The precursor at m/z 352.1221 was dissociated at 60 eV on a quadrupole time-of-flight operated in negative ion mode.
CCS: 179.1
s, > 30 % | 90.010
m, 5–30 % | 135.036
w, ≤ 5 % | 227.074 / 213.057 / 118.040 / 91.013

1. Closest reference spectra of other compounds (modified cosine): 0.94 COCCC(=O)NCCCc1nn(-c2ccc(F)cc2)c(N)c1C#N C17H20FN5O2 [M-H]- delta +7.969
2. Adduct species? [M-H]-
3. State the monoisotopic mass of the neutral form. 353.1288
4. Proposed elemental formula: C18H16FN5O2
5. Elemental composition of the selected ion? C18H15FN5O2-
6. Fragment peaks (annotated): 90.010 C4N3-
7. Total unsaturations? 13
8. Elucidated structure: c1(F)ccc(-n2nc(CCCNC(=O)c3ccoc3)c(C#N)c2N)cc1
9. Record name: N-{3-[5-amino-4-cyano-1-(4-fluorophenyl)-1H-pyrazol-3-yl]propyl}furan-3-carboxamide
